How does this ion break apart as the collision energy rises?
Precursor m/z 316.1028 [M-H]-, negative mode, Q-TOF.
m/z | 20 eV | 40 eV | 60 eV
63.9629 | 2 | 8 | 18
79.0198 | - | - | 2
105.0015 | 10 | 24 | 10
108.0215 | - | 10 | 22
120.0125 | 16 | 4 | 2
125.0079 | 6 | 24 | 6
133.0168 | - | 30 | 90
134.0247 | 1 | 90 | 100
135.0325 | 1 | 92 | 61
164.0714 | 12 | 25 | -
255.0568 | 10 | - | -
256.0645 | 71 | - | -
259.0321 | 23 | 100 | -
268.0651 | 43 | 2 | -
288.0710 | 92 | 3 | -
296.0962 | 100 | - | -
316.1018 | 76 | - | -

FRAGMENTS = 296.0962 C14H18NO4S-, 288.0710 C12H15FNO4S-, 268.0651 C12H14NO4S-, 259.0321 C10H10FNO4S-, 256.0645 C11H14NO4S-, 164.0714 C9H10NO2-, 125.0079 C3H6FO2S-, 120.0125 C3H6NO2S-
FORMULA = C14H20FNO4S
NAME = N-(6-ethoxy-3,4-dihydro-2H-1-benzopyran-4-yl)-3-fluoropropane-1-sulfonamide
SMILES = CCOc1ccc2c(c1)C(NS(=O)(=O)CCCF)CCO2
